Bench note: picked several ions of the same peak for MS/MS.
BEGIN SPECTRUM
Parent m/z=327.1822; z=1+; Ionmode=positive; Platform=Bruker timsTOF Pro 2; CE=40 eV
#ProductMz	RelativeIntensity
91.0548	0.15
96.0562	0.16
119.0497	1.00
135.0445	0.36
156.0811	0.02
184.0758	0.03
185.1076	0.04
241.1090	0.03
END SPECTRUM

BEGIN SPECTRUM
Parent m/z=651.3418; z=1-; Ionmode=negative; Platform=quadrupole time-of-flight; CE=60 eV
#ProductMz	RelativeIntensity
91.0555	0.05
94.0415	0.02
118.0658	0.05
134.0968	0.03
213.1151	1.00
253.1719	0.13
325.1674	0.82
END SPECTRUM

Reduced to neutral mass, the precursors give 326.1749 from 327.1822 as [M+H]+; 326.1745 from 651.3418 as [2M-H]-.
1. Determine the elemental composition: C18H22N4O2
2. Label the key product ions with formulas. from the [M+H]+ precursor, 135.0445 C8H7O2+; 119.0497 C8H7O+; 96.0562 C4H6N3+; 91.0548 C7H7+
3. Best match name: 3-{[3-(3-methylcyclobutyl)-3H,4H,5H,6H,7H-[1,2,3]triazolo[4,5-c]pyridin-5-yl]methyl}benzoic acid
4. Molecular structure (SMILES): CC1CC(n2nnc3c2CN(Cc2cccc(C(=O)O)c2)CC3)C1
